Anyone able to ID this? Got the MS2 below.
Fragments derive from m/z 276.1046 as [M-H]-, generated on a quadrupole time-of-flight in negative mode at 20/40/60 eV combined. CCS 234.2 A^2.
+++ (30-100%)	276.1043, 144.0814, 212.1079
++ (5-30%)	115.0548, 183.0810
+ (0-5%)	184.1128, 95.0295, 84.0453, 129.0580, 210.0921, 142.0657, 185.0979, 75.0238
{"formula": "C15H16FNO3", "smiles": "O=C(O)C1(C(=O)NCC2(c3ccccc3F)CC2)CC1"}
